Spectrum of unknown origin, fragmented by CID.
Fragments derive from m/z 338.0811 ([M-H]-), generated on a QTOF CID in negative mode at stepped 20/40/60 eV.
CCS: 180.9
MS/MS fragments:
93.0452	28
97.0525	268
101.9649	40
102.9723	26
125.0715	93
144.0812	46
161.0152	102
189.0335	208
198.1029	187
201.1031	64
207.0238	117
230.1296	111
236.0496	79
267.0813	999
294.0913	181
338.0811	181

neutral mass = 339.0889
precursor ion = C14H16N3O5S-
fragments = 294.0913 C13H16N3O3S-, 189.0335 C6H9N2O3S-, 125.0715 C6H9N2O-
neutral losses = CO2 (carbon dioxide) to 294.0913
formula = C14H17N3O5S
rdbe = 8
groups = carboxylic acid, methoxy, aniline nitrogen, sulfonamide, benzene ring, pyrazole
smiles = COCCn1cc(S(=O)(=O)N(C)c2ccccc2C(=O)O)cn1
name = 2-[N-methyl-1-(2-methoxyethyl)-1H-pyrazole-4-sulfonamido]benzoic acid
